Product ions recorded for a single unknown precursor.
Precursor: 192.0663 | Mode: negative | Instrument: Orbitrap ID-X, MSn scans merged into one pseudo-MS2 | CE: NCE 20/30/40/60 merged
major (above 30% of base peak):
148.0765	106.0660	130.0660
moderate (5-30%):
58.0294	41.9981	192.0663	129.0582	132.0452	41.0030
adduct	[M-H]-
neutral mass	193.0739
precursor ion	C10H10NO3-
neutral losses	CO2 (carbon dioxide) to 148.0765
formula	C10H11NO3
rdbe	6
name	3-ACETAMIDO-2-METHYLBENZOIC ACID
smiles	CC(=O)Nc1cccc(C(=O)O)c1C
